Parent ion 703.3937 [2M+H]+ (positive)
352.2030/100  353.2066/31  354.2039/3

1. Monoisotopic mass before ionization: 351.1947
2. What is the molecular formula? C21H25N3O2
3. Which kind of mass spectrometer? Bruker timsTOF Pro 2
4. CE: 20 eV
5. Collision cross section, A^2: 269.6
